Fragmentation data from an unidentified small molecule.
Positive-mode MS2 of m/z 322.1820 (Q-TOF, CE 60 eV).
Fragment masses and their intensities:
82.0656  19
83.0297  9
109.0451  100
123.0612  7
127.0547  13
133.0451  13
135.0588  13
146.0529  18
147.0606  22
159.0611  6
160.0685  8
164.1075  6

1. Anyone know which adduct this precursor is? [M+H]+
2. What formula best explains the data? C18H24FNO3
3. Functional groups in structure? amide, alcohol, methoxy, benzene ring, piperidine, aryl fluoride
4. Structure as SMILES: COC(C(=O)N1CCC(O)(Cc2cccc(F)c2)CC1)C1CC1
